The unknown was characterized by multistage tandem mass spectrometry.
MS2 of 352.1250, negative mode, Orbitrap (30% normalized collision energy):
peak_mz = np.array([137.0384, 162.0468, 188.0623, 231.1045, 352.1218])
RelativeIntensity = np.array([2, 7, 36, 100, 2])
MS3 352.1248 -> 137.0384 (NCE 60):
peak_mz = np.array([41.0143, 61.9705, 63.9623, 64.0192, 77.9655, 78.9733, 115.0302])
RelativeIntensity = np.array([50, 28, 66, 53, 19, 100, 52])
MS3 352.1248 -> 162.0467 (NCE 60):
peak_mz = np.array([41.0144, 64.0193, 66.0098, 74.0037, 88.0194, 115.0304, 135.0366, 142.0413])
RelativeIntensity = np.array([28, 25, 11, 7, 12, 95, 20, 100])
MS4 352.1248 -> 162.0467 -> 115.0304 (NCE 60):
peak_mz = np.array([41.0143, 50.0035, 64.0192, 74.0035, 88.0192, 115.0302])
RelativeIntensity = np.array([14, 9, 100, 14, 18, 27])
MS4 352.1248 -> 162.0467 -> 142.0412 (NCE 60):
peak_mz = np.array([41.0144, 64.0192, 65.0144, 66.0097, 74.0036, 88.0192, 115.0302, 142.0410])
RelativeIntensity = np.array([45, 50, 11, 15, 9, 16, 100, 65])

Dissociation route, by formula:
C15H19FN5O2S- -(C12H10FN3)-> C3H9N2O2S-
1. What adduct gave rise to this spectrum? [M-H]-
2. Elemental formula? C15H20FN5O2S
3. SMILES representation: CC(C)NS(=O)(=O)N1CCN(c2ncnc3c(F)cccc23)CC1
